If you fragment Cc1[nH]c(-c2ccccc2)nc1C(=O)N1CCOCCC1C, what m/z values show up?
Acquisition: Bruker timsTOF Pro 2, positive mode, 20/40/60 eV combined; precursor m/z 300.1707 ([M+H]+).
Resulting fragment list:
89.0389 2
103.0548 4
104.0507 4
116.0499 5
116.1074 8
130.0657 16
144.0451 12
157.0769 3
185.0717 100
203.0822 3
228.1139 3
300.1710 30
Collision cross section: 171.6
